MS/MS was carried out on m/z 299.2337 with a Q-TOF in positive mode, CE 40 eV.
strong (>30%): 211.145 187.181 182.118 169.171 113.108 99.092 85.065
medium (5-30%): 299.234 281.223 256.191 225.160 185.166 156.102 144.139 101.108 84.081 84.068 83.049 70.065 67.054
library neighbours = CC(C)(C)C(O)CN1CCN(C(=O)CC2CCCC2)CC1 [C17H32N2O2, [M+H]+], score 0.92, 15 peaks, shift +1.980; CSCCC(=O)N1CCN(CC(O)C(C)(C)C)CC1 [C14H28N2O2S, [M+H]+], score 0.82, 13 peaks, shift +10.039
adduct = [M+H]+
formula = C16H30N2O3
fragments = 187.181 C10H23N2O+; 113.108 C6H13N2+; 99.092 C5H11N2+
groups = amide, alcohol, tertiary amine, piperazine
smiles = CC(C)(C)C(O)CN1CCN(C(=O)C2CCOCC2)CC1
